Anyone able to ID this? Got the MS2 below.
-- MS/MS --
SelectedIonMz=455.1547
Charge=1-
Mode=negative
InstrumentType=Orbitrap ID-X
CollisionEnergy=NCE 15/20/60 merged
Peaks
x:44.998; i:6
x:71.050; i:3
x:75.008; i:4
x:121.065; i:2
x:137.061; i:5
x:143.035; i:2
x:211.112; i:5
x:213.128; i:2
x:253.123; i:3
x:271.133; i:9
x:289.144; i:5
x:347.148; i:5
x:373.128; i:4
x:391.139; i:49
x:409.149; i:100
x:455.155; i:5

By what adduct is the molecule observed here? [M+HCOO]-. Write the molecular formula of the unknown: C20H26O9. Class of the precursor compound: Prenol lipids / Terpene lactones. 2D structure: C1(=O)OC2CC3C(C)=CC(=O)C(O)C3(C)C3C(O)C(O)C4(C)OCC23C4(O)C1O. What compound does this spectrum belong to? Bruceine D. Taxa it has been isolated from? Brucea javanica, Samadera indica, Brucea mollis.
